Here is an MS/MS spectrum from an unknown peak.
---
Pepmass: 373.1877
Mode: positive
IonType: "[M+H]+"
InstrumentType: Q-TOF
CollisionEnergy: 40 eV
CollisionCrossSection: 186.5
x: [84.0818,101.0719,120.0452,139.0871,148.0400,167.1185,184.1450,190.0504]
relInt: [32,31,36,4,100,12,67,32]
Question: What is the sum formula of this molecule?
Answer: C19H24N4O4
Question: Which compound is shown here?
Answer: 2-{2-oxo-2-[4-(2-oxo-1,3-diazinan-1-yl)piperidin-1-yl]ethyl}-3,4-dihydro-2H-1,4-benzoxazin-3-one
Question: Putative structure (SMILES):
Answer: O=C1Nc2ccccc2OC1CC(=O)N1CCC(N2CCCNC2=O)CC1
